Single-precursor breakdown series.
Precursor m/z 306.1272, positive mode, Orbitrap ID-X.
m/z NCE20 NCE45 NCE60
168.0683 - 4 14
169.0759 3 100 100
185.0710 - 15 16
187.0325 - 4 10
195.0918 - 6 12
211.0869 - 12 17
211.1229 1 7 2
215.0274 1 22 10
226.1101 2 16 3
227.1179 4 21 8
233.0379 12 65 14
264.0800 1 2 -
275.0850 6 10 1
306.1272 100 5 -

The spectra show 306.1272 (C15H20N3O2S+) as the strongest signal at low energy, with 169.0759 (C11H9N2+) taking its place at high energy.
Adduct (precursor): [M+H]+
Label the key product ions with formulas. 275.0850 C14H15N2O2S+, 233.0379 C11H9N2O2S+, 215.0274 C11H7N2OS+, 195.0918 C13H11N2+, 187.0325 C10H7N2S+, 169.0759 C11H9N2+, 168.0683 C11H8N2+
What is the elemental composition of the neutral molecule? C15H19N3O2S
Into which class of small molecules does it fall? Organoheterocyclic compounds > Pyridines and derivatives > Pyridinesulfonamides
Inferred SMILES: CNS(=O)(=O)c1cccnc1Nc1cccc(C(C)C)c1
